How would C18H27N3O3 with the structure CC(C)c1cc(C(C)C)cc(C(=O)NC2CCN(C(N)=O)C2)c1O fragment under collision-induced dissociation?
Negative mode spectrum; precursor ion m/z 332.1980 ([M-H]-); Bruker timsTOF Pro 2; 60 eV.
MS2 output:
strong, 30-100%: 273.1615 [C16H21N2O2-], 177.1286 [C12H17O-]
medium, 5-30%: 246.1493 [C15H20NO2-], 161.0975 [C11H13O-]
weak, 0-5%: 289.1926 [C17H25N2O2-], 230.1188 [C14H16NO2-], 202.1230 [C13H16NO-], 186.0913 [C12H12NO-]
Ion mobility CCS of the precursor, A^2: 194.2
